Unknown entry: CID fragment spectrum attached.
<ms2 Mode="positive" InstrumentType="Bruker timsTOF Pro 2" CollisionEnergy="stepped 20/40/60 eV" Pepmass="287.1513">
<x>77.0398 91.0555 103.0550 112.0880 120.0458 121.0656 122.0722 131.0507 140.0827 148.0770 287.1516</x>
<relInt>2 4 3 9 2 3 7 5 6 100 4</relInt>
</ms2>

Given [M+H]+, one obtains M = 287.1513 - 1.0073 = 286.1440 Da.
Taking C15H18N4O2 from the 23 candidates at 10 ppm (+3.7 ppm error, RDBE 9).
Top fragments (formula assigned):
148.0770 C9H10NO+, loss of C6H9N3O
140.0827 C6H10N3O+, loss of C9H9NO
131.0507 C9H7O+, loss of C6H12N4O
122.0722 C6H8N3+, loss of C9H11NO2
112.0880 C5H10N3+, loss of C10H9NO2
Product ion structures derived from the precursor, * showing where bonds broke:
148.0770 *C1NCCOc2ccccc21
140.0827 *C(=O)Nc1cc(C)n(C)n1
112.0880 *Nc1cc(C)n(C)n1
ID: Cc1cc(NC(=O)C2NCCOc3ccccc32)nn1C  FORMULA: C15H18N4O2
